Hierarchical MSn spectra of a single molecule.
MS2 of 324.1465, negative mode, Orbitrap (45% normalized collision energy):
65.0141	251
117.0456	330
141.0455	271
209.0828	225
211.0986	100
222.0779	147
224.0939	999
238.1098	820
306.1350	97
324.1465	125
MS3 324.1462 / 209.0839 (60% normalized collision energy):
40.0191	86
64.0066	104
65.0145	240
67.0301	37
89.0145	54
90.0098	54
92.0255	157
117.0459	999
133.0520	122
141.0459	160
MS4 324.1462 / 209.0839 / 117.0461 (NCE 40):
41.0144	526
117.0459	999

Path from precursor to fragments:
C17H18N5O2-, minus C5H9NO2 gives C12H9N4-
Adduct	[M-H]-
Formula	C17H19N5O2
Smiles	Cc1nc(NCC2(O)CCOC2)c2cnn(-c3ccccc3)c2n1
